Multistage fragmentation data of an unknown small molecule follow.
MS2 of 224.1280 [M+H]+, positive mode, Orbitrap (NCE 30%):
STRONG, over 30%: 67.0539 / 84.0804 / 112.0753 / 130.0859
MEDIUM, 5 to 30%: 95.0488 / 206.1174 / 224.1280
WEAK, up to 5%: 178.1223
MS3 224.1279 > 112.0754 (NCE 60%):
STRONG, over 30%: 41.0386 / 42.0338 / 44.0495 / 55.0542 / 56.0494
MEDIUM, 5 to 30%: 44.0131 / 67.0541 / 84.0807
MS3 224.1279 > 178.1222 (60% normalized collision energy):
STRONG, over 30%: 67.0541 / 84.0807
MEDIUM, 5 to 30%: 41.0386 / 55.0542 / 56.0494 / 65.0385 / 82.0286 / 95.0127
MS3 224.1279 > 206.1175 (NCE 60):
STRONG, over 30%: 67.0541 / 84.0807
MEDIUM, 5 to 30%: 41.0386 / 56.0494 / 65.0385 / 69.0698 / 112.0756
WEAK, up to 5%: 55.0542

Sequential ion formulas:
C12H18NO3+ -(C6H8O2)-> C6H10NO+
C12H18NO3+ -(CH2O2)-> C11H16NO+
C12H18NO3+ -(H2O)-> C12H16NO2+
FORMULA: C12H17NO3
SMILES: O=C(C1CC=CC1)N1CCCC(C(=O)O)C1
